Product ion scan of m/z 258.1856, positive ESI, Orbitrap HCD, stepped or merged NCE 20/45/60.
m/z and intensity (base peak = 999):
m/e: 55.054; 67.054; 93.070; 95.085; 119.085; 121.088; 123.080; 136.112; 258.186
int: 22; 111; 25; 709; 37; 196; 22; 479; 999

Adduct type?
[M+H]+
Computed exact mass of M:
257.1780
Which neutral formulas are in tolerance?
C17H23NO (+1.4 ppm), C7H21F2N7O (+3.0 ppm), C14H24FNO2 (-3.0 ppm)
Formula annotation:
C17H23NO
Precursor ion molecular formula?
C17H24NO+
Which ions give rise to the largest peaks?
136.112 C9H14N+, 121.088 C8H11N+, 95.085 C7H11+
Which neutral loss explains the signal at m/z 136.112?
C8H10O
Number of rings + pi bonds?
7
What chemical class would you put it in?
Lipids and lipid-like molecules > Prenol lipids > Monoterpenoids
Predicted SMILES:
Cc1cc(C)c(NC(=O)C2CC3CCC2C3)c(C)c1
